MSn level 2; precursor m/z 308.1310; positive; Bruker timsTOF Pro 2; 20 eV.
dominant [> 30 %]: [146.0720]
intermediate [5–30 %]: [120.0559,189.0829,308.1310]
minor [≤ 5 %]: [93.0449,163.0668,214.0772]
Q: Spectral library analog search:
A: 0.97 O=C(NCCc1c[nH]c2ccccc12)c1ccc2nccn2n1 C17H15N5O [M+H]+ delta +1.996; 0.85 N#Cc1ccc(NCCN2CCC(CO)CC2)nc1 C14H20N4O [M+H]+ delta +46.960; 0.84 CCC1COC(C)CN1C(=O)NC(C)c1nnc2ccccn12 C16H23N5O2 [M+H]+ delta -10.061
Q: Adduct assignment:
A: [M+H]+
Q: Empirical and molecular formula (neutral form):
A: C17H14FN5
Q: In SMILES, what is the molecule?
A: CC(Nc1ccc2ccc(F)cc2n1)c1nnc2ccccn12
Q: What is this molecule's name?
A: 7-fluoro-N-(1-{[1,2,4]triazolo[4,3-a]pyridin-3-yl}ethyl)quinolin-2-amine
